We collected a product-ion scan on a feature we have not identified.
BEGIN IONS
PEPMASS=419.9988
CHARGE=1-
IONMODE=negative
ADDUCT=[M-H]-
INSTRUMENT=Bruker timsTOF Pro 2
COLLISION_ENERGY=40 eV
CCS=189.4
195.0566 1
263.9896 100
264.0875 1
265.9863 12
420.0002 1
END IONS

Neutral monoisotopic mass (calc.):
421.0055
Precursor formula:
C18H12Cl2N3O3S-
Fragment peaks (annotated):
263.9896 C12H7ClNO2S-
Assign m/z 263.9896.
C12H7ClNO2S-
The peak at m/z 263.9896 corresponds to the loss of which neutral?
C6H5ClN2O
Formula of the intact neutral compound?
C18H13Cl2N3O3S
Unsaturation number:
13
What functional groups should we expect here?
amide, aniline nitrogen, sulfonamide, benzene ring, pyridine, aryl chloride
Output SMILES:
O=C(Nc1cccnc1)c1cc(S(=O)(=O)Nc2ccc(Cl)cc2)ccc1Cl
